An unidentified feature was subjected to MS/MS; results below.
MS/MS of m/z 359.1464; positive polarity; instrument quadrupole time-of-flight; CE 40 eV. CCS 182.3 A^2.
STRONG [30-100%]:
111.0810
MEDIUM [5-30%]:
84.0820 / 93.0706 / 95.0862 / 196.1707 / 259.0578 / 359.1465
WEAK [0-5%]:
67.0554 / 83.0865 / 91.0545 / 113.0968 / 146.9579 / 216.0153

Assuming [M+H]+, subtracting the adduct gives 359.1464 - 1.0073 = 358.1391 Da for the neutral.
Taking C16H26N2O3S2 from the 87 candidates at 10 ppm (+1.8 ppm error, RDBE 5).
Consistent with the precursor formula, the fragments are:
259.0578 C10H15N2O2S2+, loss of C6H12O
196.1707 C12H22NO+, loss of C4H5NO2S2
111.0810 C7H11O+, loss of C9H16N2O2S2
95.0862 C7H11+, loss of C9H16N2O3S2
84.0820 C5H10N+, loss of C11H17NO3S2; tetrahydropyridinium (piperidine type)
Q: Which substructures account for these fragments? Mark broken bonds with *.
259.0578 *CN1CCC(NS(=O)(=O)c2cccs2)CC1
196.1707 *C1CCN(CC2CCOC(C)C2)CC1
111.0810 *CC1CCOC(C)C1
84.0820 *C1CCN(*)CC1
What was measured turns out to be CC1CC(CN2CCC(NS(=O)(=O)c3cccs3)CC2)CCO1, i.e. C16H26N2O3S2.
